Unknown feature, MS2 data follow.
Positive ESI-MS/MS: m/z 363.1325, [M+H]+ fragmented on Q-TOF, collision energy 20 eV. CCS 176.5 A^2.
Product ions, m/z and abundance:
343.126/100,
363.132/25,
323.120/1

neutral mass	362.1242
precursor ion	C19H18F3N2O2+
formula	C19H17F3N2O2
rdbe	11
groups	amide; benzene ring; trifluoromethyl
smiles	NC(=O)c1cccc2c1CCCN2C(=O)Cc1ccccc1C(F)(F)F
